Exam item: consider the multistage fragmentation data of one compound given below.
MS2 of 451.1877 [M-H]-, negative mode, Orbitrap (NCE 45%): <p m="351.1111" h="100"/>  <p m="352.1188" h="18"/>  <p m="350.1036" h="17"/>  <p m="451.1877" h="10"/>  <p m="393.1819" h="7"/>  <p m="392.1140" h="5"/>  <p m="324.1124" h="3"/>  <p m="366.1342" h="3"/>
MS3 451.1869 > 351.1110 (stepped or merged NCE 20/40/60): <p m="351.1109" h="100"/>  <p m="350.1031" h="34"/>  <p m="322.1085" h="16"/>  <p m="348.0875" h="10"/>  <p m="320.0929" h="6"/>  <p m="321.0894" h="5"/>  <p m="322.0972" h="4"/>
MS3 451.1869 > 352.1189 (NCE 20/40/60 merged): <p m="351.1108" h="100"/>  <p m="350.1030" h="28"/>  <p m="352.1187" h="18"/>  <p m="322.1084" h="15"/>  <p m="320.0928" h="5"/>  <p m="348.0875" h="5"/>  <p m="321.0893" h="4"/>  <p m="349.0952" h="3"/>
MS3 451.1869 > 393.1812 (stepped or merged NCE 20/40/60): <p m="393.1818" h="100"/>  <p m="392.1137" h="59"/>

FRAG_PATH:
C26H23N6O2- -(C5H10NO)-> C21H13N5O-
C26H23N6O2- -(C5H9NO)-> C21H14N5O-
C26H23N6O2- -(C2H2O2)-> C24H21N6-
Suggest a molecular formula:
C26H24N6O2
Chemical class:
Diazanaphthalenes / Benzodiazines
Canonical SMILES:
CC(C)NC(=O)COc1cccc(-c2nc(Nc3ccc4[nH]ncc4c3)c3ccccc3n2)c1
